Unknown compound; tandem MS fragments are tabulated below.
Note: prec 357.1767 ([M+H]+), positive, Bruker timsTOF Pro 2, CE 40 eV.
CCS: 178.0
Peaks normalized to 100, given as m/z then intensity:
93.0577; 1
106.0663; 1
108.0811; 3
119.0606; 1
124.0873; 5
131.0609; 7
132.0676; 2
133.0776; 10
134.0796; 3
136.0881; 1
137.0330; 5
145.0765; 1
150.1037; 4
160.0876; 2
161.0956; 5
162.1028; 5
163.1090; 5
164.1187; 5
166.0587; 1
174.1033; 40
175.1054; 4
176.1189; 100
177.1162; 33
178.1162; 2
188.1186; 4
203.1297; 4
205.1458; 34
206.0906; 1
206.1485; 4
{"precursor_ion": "C14H20F3N8+", "fragments": "205.1458 C11H17N4+; 176.1189 C10H14N3+; 174.1033 C10H12N3+", "formula": "C14H19F3N8", "smiles": "CN(C)c1ccc(C2CCCN2Cc2nnnn2CC(F)(F)F)nn1", "name": "N,N-dimethyl-6-(1-{[1-(2,2,2-trifluoroethyl)-1H-1,2,3,4-tetrazol-5-yl]methyl}pyrrolidin-2-yl)pyridazin-3-amine"}
